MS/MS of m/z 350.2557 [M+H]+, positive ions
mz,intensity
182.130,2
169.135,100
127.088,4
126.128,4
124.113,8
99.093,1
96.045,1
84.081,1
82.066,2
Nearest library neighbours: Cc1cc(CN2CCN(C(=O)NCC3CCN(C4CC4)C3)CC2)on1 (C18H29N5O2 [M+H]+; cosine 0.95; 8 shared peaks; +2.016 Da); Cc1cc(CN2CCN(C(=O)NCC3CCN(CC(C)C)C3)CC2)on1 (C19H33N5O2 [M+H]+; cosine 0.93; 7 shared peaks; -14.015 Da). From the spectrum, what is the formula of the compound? C18H31N5O2. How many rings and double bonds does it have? 6. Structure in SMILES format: CCCN1CCC(CNC(=O)N2CCN(Cc3cc(C)no3)CC2)C1. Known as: 4-[(3-methyl-1,2-oxazol-5-yl)methyl]-N-[(1-propylpyrrolidin-3-yl)methyl]piperazine-1-carboxamide. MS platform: Bruker timsTOF Pro 2. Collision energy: 40 eV. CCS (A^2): 178.6.
